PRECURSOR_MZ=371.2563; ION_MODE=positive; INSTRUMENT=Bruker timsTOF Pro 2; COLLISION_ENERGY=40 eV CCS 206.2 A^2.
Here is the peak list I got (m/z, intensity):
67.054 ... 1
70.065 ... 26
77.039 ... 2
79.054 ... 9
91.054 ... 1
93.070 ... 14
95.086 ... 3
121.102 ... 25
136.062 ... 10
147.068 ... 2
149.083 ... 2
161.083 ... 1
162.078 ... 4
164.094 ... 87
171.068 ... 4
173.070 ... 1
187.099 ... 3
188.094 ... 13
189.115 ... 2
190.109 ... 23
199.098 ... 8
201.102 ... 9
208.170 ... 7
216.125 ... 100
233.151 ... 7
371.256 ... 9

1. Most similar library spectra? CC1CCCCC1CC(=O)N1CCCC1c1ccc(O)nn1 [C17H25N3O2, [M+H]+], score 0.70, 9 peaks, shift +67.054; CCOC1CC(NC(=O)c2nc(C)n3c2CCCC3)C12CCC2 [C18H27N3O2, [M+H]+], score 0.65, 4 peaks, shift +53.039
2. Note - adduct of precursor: [M+H]+
3. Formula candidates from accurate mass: C20H30N6O (+2.5 ppm), C14H32F2N6O3 (-3.7 ppm), C19H37F3OS (-7.3 ppm); 27 CHNOPSFCl formulas within 10 ppm
4. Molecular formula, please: C20H30N6O
5. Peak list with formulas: 216.125 C11H14N5+, 190.109 C9H12N5+, 164.094 C7H10N5+, 121.102 C9H13+, 70.065 C4H8N+
6. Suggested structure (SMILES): C1CCCC1CCCC(=O)NC1CC(Nc2ncnc3c2ncn3CC)C1
